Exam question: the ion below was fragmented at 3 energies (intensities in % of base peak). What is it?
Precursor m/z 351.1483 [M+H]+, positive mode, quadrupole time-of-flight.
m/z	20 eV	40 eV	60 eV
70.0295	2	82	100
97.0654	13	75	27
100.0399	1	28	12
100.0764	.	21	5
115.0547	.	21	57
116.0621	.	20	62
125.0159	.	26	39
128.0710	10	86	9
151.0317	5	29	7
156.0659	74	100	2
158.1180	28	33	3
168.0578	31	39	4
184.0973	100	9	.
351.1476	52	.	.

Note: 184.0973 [C9H14NO3+] is the top peak at low CE, replaced by 70.0295 [C3H4NO+] once the energy is high.
formula	C18H23ClN2O3
smiles	O=C(NC1CC1c1cccc(Cl)c1)N1CCOC2(CCOCC2)C1
